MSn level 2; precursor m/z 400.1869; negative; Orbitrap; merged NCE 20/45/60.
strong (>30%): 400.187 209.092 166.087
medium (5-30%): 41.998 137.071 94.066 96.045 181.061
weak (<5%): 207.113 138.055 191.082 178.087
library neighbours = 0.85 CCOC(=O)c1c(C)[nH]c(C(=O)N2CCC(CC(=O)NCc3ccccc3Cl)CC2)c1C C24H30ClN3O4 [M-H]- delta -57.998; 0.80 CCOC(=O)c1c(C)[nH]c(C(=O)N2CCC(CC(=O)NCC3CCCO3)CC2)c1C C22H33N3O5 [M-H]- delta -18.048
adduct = [M-H]-
candidate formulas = C21H30ClF2NO2 (+2.2 ppm), C21H27N3O5 (-2.2 ppm), C25H27N3S (+4.0 ppm); 41 CHNOPSFCl formulas within 5 ppm
formula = C21H27N3O5
fragments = 209.092 C10H13N2O3-, 166.087 C9H12NO2-, 137.071 C7H9N2O-, 94.066 C6H8N-, 41.998 CNO-
rdbe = 10
groups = ester, amide, piperidine, furan
name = ETHYL 5-(3-{[(FURAN-2-YL)METHYL]CARBAMOYL}PIPERIDINE-1-CARBONYL)-2,4-DIMETHYL-1H-PYRROLE-3-CARBOXYLATE
smiles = CCOC(=O)c1c(C)[nH]c(C(=O)N2CCCC(C(=O)NCc3ccco3)C2)c1C
